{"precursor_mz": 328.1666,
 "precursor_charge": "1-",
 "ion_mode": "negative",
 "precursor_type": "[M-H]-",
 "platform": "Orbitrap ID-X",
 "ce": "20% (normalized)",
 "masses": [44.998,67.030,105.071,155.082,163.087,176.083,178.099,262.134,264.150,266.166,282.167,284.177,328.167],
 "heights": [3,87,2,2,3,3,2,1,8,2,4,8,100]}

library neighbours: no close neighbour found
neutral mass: 329.1739
candidate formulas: C18H23N3O3 (-0.2 ppm), C9H25FN7O3P (-0.5 ppm), C14H27F3NO2P (+2.2 ppm), C12H29Cl2N5O (-3.2 ppm), C11H20FN9O2 (+4.5 ppm); 16 CHNOPSFCl formulas within 5 ppm
formula: C18H23N3O3
fragments: 284.177 C17H22N3O-, 264.150 C17H18N3-, 176.083 C9H10N3O-, 163.087 C9H11N2O-, 67.030 C3H3N2-, 44.998 CHO2-
neutral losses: CO2 (carbon dioxide) to 284.177
smiles: Cc1ccccc1CNC1CC(Cn2cc(C(=O)O)cn2)CC1O
